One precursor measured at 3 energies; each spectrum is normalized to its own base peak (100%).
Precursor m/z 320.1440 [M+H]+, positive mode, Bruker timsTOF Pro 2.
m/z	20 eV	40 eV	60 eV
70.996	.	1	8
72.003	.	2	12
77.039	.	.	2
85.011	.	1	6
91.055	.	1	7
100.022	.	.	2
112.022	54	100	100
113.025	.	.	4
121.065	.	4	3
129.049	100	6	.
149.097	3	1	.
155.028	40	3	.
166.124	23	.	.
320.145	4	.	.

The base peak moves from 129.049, C5H9N2S+, at the lowest energy to 112.022, C5H6NS+, at the highest.
{"fragments": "166.124 C10H16NO+, 155.028 C6H7N2OS+, 129.049 C5H9N2S+, 112.022 C5H6NS+", "formula": "C16H21N3O2S", "smiles": "Cc1ccc(OCC(C)NC(=O)NCc2nc(C)cs2)cc1"}
